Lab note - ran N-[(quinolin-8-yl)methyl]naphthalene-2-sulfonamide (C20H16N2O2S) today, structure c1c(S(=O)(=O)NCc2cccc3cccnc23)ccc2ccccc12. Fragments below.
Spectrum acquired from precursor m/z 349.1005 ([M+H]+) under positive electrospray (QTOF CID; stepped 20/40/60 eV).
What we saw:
349.101:15 142.066:100 141.058:7 116.051:4 115.055:8
CCS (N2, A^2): 181.8
